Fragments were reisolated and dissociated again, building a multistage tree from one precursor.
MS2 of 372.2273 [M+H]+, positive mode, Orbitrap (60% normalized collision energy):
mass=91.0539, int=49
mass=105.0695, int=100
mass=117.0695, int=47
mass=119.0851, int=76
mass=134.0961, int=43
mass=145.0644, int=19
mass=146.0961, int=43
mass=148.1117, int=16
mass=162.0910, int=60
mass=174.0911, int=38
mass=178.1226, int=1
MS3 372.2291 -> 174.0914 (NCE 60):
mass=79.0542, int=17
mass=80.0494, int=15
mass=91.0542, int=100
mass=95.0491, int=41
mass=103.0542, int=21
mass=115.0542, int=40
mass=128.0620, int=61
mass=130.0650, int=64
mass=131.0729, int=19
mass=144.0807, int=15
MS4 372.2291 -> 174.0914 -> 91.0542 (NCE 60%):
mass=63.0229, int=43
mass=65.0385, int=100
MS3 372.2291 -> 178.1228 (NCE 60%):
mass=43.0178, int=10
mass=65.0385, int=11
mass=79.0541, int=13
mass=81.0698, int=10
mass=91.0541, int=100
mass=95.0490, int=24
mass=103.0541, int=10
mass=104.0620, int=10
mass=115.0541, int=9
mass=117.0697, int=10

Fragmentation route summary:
C21H30N3O3+ -(C10H18N2O2)-> C11H12NO+ -(C4H5NO)-> C7H7+
C21H30N3O3+ -(C10H14N2O2)-> C11H16NO+
Formula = C21H29N3O3
Smiles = CC(=O)NCC12CC(C(=O)NCCc3ccccc3)(C1)C1(CCNCC1)O2
